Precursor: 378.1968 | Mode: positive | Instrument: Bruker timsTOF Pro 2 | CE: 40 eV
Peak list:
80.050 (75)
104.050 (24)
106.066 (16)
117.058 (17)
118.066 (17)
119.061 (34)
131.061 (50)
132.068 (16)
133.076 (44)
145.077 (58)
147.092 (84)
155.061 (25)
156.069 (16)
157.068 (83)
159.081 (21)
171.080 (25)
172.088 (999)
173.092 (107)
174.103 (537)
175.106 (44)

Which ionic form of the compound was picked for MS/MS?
[M+H]+
Formula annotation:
C18H27N5O2S
Structure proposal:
CCN(C1CCN(Cc2cn(C)nc2-c2ccncc2)CC1)S(C)(=O)=O
What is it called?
N-ethyl-N-(1-{[1-methyl-3-(pyridin-4-yl)-1H-pyrazol-4-yl]methyl}piperidin-4-yl)methanesulfonamide
